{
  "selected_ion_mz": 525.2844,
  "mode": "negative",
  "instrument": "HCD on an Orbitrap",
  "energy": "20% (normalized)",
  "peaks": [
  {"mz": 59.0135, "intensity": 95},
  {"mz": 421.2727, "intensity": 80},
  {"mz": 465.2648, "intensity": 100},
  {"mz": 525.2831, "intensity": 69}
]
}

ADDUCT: [M-H]-
FORMULA: C31H42O7
SMILES: C1C(OC(C)=O)C(=C(CCC=C(C)C)C(=O)O)C2CCC3C4(C)C=CC(=O)C(C)C4C(O)C(=O)C3(C)C12C
NAME: Helvolinic acid
REPORTED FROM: Chaetomidium setosum, Cephalosporium caerulens
